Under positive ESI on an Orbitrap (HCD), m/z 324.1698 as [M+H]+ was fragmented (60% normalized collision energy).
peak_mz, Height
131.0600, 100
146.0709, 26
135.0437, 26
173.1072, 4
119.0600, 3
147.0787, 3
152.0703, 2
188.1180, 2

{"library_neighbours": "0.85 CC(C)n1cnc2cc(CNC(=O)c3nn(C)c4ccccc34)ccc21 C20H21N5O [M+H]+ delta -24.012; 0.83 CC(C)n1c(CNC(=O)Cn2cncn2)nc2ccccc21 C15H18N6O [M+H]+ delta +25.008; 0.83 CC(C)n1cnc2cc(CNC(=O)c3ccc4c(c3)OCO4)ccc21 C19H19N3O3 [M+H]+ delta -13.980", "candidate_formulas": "C16H25ClF3N (-0.7 ppm), C19H21N3O2 (-2.6 ppm), C13H26ClN3O4 (+4.1 ppm); 15 CHNOPSFCl formulas within 5 ppm", "formula": "C19H21N3O2", "rdbe": "11", "groups": "amide, methoxy, benzene ring, imidazole", "smiles": "COc1ccccc1C(=O)NCc1ccc2c(c1)ncn2C(C)C", "name": "2-METHOXY-N-{[1-(PROPAN-2-YL)-1H-1,3-BENZODIAZOL-5-YL]METHYL}BENZAMIDE"}
